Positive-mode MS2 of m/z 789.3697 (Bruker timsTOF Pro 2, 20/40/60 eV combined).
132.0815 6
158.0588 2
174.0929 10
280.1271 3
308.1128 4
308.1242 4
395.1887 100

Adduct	[2M+H]+
Formula	C22H23FN4O2
Precursor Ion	C44H47F2N8O4+
Smiles	CC(=O)N1Cc2ccccc2CC1c1nc(-c2ccc(F)c(CN(C)C)c2)no1
